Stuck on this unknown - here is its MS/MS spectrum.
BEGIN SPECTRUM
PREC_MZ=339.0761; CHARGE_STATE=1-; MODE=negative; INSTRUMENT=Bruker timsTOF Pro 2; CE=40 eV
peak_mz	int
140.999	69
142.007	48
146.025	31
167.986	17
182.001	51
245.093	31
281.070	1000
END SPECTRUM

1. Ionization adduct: [M-H]-
2. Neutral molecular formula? C15H17ClN2O5
3. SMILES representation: O=C(O)COc1ccc(NC(=O)CN2CCCCC2=O)cc1Cl
